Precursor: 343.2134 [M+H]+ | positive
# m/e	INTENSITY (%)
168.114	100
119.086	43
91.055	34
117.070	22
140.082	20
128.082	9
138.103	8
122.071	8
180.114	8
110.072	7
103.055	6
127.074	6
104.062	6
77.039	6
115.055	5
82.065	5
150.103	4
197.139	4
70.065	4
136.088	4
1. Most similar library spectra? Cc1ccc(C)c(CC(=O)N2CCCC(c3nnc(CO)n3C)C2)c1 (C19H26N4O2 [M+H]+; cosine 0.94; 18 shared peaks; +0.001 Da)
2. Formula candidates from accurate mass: C19H26N4O2 (+1.6 ppm), C18H30O6 (+5.5 ppm), C16H32F2O3S (+6.1 ppm); 33 CHNOPSFCl formulas within 10 ppm
3. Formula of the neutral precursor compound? C19H26N4O2
4. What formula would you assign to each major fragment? 168.114 C8H14N3O+; 140.082 C6H10N3O+; 119.086 C9H11+; 117.070 C9H9+; 91.055 C7H7+
5. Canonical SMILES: CCc1ccccc1CC(=O)N1CCCC(c2nnc(CO)n2C)C1
6. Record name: 2-(2-ethylphenyl)-1-{3-[5-(hydroxymethyl)-4-methyl-4H-1,2,4-triazol-3-yl]piperidin-1-yl}ethan-1-one
7. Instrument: Bruker timsTOF Pro 2
8. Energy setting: 60 eV
9. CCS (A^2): 182.4
